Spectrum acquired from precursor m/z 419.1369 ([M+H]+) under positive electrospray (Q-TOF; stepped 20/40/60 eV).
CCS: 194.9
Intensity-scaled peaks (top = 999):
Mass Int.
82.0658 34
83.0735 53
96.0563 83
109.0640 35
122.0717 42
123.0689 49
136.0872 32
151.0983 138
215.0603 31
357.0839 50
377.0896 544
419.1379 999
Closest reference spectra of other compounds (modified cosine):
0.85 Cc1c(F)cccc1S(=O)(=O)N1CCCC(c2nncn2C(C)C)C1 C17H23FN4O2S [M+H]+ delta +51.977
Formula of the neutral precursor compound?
C17H21F3N4O3S
SMILES:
C1CCC(c2nncn2C(C)C)CN1S(=O)(=O)c1ccc(OC(F)F)c(F)c1
